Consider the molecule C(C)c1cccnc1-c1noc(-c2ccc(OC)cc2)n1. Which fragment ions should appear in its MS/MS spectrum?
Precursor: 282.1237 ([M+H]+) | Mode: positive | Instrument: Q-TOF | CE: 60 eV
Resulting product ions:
strong (>30%): 77.0395 [C6H5+] 92.0263
medium (5-30%): 107.0498 [C7H7O+] 135.0446
weak (<5%): 63.0243 [C5H3+] 79.0552 [C6H7+]
